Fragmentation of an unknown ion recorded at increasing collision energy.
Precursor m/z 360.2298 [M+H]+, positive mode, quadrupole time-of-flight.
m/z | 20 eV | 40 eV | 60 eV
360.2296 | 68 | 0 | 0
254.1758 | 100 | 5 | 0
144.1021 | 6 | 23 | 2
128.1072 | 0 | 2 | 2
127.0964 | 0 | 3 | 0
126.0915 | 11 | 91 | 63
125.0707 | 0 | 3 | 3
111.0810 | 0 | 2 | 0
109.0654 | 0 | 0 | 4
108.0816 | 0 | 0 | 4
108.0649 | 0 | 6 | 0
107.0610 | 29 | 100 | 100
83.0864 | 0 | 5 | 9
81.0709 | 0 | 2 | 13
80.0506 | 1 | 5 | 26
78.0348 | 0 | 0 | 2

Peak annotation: 126.0915 C7H12NO+; 107.0610 C6H7N2+; 81.0709 C6H9+; 80.0506 C5H6N+. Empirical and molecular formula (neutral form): C20H29N3O3. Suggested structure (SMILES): O=C(CC1CCCC1)NC1CCC(C(=O)Nc2cnccc2CO)CC1. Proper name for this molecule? 4-(2-cyclopentylacetamido)-N-[4-(hydroxymethyl)pyridin-3-yl]cyclohexane-1-carboxamide.
